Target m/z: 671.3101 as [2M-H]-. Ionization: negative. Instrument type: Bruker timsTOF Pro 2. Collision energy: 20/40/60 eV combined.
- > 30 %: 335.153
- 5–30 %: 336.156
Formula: C19H20N4O2
Precursor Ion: C38H39N8O4-
Fragments: 335.153 C19H19N4O2-
Name: N-[3-(4-hydroxyphenyl)propyl]-4-(5-methyl-4H-1,2,4-triazol-3-yl)benzamide
Smiles: Cc1nnc(-c2ccc(C(=O)NCCCc3ccc(O)cc3)cc2)[nH]1
